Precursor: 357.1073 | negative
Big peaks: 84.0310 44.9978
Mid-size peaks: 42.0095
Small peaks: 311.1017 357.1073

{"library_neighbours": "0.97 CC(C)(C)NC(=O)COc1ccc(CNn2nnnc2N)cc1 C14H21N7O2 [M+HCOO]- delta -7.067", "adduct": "[M+HCOO]-", "formula": "C12H17ClN6O2", "fragments": "311.1017 C12H16ClN6O2-; 84.0310 CH2N5-", "smiles": "CCOc1cc(CNn2nnnc2N)cc(Cl)c1OCC", "instrument": "Orbitrap ID-X", "collision_energy": "merged NCE 15/20/60"}
